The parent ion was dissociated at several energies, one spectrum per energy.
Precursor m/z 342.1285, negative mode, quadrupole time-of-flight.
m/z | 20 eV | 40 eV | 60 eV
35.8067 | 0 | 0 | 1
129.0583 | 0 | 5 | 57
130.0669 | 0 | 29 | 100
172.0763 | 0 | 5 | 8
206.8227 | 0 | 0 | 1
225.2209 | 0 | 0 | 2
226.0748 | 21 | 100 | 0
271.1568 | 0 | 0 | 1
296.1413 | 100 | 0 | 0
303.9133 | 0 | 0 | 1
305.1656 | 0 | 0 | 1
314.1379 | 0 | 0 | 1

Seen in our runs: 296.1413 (C17H18N3O2-) tops the low-energy scan, 130.0669 (C9H8N-) tops the high-energy scan.
{"adduct": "[M-H]-", "formula": "C18H21N3O2S", "smiles": "c1c(C)ccc2cc(C(=O)N3CSCC3C(=O)N3CCCC3)[nH]c12", "name": "6-methyl-2-[4-(pyrrolidine-1-carbonyl)-1,3-thiazolidine-3-carbonyl]-1H-indole"}
